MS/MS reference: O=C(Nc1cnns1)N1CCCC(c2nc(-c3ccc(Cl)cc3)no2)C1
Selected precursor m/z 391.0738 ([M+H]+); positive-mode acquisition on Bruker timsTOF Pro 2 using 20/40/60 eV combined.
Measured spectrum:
pk 84.0822 25, pk 112.0766 11
pk 127.9923 58, pk 151.0065 6
pk 179.0016 19, pk 264.0909 100
pk 363.0687 14, pk 391.0754 25
